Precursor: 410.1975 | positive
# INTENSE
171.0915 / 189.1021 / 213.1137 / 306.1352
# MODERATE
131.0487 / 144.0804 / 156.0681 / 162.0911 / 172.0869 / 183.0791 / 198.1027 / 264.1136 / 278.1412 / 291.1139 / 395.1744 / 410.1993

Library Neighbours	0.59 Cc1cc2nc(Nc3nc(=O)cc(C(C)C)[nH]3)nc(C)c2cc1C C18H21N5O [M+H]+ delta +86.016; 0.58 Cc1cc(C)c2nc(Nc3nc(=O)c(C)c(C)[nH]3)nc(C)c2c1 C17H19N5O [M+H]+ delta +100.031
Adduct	[M+H]+
Neutral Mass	409.1903
Formula	C25H23N5O
Fragments	395.1744 C24H21N5O+, 306.1352 C17H16N5O+, 198.1027 C12H12N3+, 171.0915 C11H11N2+, 156.0681 C10H8N2+
Smiles	CCc1ccc2nc(Nc3ncc4c(n3)CC(c3ccccc3)CC4=O)nc(C)c2c1
Instrument	Orbitrap ID-X
Collision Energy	NCE 75
